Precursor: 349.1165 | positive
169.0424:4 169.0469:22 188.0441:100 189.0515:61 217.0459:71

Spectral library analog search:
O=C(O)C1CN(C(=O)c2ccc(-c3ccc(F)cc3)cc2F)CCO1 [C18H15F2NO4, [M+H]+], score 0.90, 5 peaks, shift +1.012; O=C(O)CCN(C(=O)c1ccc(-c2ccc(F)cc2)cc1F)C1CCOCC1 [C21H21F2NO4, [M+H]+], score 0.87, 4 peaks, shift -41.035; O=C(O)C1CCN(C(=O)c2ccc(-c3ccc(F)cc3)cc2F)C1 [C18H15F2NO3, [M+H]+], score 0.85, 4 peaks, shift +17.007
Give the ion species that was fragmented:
[M+H]+
Neutral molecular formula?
C18H15F3N2O2
Annotated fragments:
217.0459 C13H7F2O+; 189.0515 C12H7F2+
2D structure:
NC(=O)C1CC(F)CN1C(=O)c1ccc(-c2ccc(F)cc2)cc1F
State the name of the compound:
(2S,4R)-1-{3,4'-difluoro-[1,1'-biphenyl]-4-carbonyl}-4-fluoropyrrolidine-2-carboxamide
Which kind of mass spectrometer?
Bruker timsTOF Pro 2
CE:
60 eV
CCS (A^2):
257.3
